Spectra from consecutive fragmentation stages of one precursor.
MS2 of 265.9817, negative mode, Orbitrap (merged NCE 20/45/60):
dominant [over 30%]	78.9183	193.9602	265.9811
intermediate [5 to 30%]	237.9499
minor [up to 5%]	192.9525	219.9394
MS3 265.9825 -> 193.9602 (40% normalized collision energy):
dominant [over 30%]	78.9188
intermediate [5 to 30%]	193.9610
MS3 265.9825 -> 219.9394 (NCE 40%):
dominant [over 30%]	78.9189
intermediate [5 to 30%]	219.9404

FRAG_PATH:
C11H9BrNO2- -(C3H4O2)-> C8H5BrN-
C11H9BrNO2- -(C2H6O)-> C9H3BrNO-
{"adduct": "[M-H]-", "formula": "C11H10BrNO2", "smiles": "CCOC(=O)c1c[nH]c2cc(Br)ccc12", "name": "ethyl 6-bromo-1H-indole-3-carboxylate"}
